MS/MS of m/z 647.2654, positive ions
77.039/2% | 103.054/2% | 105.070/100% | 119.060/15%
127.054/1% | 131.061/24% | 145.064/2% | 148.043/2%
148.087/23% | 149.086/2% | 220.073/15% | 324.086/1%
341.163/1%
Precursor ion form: [2M+H]+
Determine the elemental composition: C18H17N3O3
Identify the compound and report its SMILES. CC(NC(=O)Cn1c(-c2ccccc2)noc1=O)c1ccccc1
Instrument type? Bruker timsTOF Pro 2
Collision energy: 60 eV
Collision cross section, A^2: 241.0
